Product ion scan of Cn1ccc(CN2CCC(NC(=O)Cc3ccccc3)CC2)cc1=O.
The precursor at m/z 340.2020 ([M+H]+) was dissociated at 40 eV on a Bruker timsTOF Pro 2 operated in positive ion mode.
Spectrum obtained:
82.065 (36, C5H8N+), 91.054 (221, C7H7+), 94.065 (288, C6H8N+), 108.081 (107, C7H10N+), 110.061 (78, C6H8NO+), 122.060 (170, C7H8NO+), 123.068 (94, C7H9NO+), 134.097 (243, C9H12N+), 136.076 (94, C8H10NO+), 136.112 (68, C9H14N+), 151.087 (356, C8H11N2O+), 162.092 (77, C10H12NO+), 163.087 (138, C9H11N2O+), 176.108 (34, C11H14NO+), 177.103 (34, C10H13N2O+), 177.139 (233, C11H17N2+), 188.108 (43, C12H14NO+), 202.123 (60, C13H16NO+), 203.120 (46, C12H15N2O+), 205.134 (999, C12H17N2O+)
